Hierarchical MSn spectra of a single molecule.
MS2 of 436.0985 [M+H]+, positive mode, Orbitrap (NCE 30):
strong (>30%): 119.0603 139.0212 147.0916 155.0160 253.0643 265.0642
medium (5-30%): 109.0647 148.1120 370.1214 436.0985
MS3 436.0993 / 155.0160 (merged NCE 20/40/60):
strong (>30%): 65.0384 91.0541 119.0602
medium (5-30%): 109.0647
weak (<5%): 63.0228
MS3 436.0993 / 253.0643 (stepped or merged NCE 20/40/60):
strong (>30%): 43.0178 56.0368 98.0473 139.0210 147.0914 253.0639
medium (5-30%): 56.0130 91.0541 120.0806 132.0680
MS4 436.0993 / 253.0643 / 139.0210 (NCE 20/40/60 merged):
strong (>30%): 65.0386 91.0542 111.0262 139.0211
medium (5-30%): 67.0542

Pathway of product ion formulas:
C19H22N3O5S2+, minus C12H15N3O3S gives C7H7O2S+
C19H22N3O5S2+, minus C8H9NO2S gives C11H13N2O3S+, minus C4H6N2O2 gives C7H7OS+
Q: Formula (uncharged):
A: C19H21N3O5S2
Q: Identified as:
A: 4-METHYL-N-(2-{3-[(4-METHYLBENZENESULFONYL)METHYL]-1,2,4-OXADIAZOL-5-YL}ETHYL)BENZENE-1-SULFONAMIDE
Q: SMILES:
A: Cc1ccc(S(=O)(=O)Cc2noc(CCNS(=O)(=O)c3ccc(C)cc3)n2)cc1
